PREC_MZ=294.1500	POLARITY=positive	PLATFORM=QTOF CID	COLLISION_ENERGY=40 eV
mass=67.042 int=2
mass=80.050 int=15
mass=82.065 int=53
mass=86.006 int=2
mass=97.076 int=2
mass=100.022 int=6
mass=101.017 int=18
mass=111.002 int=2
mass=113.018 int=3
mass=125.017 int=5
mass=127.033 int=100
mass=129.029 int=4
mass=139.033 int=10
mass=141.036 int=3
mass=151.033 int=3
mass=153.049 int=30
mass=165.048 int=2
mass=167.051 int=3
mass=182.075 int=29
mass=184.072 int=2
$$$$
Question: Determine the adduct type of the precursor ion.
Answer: [M+H]+
Question: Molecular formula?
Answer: C12H19N7S
Question: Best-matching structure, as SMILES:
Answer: CCCn1nnnc1CN1CCN(c2nccs2)CC1
